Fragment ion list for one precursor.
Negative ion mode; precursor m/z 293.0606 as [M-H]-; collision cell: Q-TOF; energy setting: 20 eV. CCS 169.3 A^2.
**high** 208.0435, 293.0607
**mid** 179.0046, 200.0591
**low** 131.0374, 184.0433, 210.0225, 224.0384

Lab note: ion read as [M-H]-, so M = 293.0606 + 1.0073 = 294.0679 Da.
58 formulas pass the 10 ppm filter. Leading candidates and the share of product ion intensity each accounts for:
C12H12FN4O2P -1.1 ppm, 100%
C13H14N2O4S +1.5 ppm, 100%
C10H15FN2O5S -2.4 ppm, 100%
Parsimony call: C13H14N2O4S (+1.5 ppm, RDBE 8) beats C12H12FN4O2P, which covers the fragments equally but needs more heteroatom kinds.
Assigned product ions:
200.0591 C11H8N2O2-, loss of C2H5O2S
184.0433 C8H10NO2S-, loss of C5H3NO2
179.0046 C8H5NO2S-, loss of C5H8NO2
The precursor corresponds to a C13H14N2O4S species with structure CCS(=O)(=O)c1ccc(NC(=O)c2cc(C)no2)cc1.
